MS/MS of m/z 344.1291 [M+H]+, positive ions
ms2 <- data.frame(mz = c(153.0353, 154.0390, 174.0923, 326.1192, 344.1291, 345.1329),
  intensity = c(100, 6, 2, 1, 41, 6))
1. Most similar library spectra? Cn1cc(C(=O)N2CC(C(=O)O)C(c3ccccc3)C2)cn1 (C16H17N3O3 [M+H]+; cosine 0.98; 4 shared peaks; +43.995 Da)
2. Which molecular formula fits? C19H18FNO4
3. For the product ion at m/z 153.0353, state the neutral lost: C11H13NO2
4. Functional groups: carboxylic acid, amide, methoxy, benzene ring, pyrrolidine, aryl fluoride
5. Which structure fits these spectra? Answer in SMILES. COc1ccc(F)cc1C(=O)N1CC(C(=O)O)C(c2ccccc2)C1
6. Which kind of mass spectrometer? Bruker timsTOF Pro 2
7. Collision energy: 20 eV
8. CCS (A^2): 178.0
